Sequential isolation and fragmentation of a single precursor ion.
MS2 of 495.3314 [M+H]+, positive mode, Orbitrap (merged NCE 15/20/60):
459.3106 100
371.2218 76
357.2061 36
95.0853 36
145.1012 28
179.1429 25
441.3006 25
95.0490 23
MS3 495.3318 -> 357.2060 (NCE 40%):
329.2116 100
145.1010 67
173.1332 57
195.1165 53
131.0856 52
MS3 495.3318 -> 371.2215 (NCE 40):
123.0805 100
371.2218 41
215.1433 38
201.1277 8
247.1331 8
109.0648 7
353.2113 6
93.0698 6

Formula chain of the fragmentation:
C28H47O7+ -(C6H18O3)-> C22H29O4+
C28H47O7+ -(C5H16O3)-> C23H31O4+
Question: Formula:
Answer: C28H46O7
Question: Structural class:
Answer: Steroids and steroid derivatives / Bile acids, alcohols and derivatives
Question: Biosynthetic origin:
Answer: Terpenoids > Steroids
Question: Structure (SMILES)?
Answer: CC(CC(O)C(C)(O)C1CCC2(O)C3=CC(=O)C4CC(O)C(O)CC4(C)C3CCC12C)C(C)(C)O
Question: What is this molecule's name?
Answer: Makisteron-A
Question: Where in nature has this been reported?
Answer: Taxus cuspidata, Rhaponticum carthamoides, Tinospora hainanensis and 10 more
